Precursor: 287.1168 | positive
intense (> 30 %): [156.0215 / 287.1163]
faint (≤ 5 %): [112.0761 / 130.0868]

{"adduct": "[M+H]+", "formula": "C13H19ClN2O3", "precursor_ion": "C13H20ClN2O3+", "fragments": "156.0215 C7H7ClNO+", "rdbe": "5", "groups": "alcohol, methoxy, tertiary amine, pyridine, pyrrolidine, aryl chloride", "smiles": "COc1ncc(CN2CC(CO)C(CO)C2)cc1Cl", "instrument": "Bruker timsTOF Pro 2", "collision_energy": "20 eV"}
